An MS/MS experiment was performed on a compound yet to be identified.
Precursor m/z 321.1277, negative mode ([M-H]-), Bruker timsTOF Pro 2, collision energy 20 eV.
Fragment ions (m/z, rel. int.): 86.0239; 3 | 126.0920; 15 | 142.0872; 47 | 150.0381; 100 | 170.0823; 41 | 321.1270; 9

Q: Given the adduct [M-H]-, what is the neutral mass? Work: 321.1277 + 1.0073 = 322.1350 Da.
Elemental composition C16H22N2O3S (-0.4 ppm, RDBE 7), picked from 46 formulas within 10 ppm.
Assign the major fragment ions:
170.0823 C8H12NO3-, loss of C8H9NS
150.0381 C8H8NS-, loss of C8H13NO3
142.0872 C7H12NO2-, loss of C9H9NOS
126.0920 C7H12NO-, loss of C9H9NO2S
86.0239 C3H4NO2-, loss of C13H17NOS
Pretty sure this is 2-[(butan-2-yl)[2-(3,4-dihydro-2H-1,4-benzothiazin-4-yl)-2-oxoethyl]amino]acetic acid, C16H22N2O3S, SMILES CCC(C)N(CC(=O)O)CC(=O)N1CCSc2ccccc21.
